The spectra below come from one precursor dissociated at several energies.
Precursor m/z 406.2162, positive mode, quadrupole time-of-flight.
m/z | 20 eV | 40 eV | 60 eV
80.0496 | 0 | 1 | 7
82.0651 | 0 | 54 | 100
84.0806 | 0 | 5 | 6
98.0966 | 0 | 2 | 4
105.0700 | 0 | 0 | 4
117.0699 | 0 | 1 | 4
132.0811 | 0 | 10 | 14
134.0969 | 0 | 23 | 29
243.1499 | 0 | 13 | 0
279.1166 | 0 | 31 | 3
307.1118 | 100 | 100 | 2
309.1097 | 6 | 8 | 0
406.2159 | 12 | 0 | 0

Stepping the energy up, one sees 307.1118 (C15H19N2O3S+) lose its lead to 82.0651 (C5H8N+).
Adduct	[M+H]+
Fragments	307.1118 C15H19N2O3S+; 279.1166 C14H19N2O2S+; 243.1499 C15H19N2O+; 134.0969 C9H12N+; 132.0811 C9H10N+; 82.0651 C5H8N+
Formula	C21H31N3O3S
Smiles	C1CC(C)CCN1S(=O)(=O)N1CCC(C(=O)N2CCc3ccccc3C2)CC1
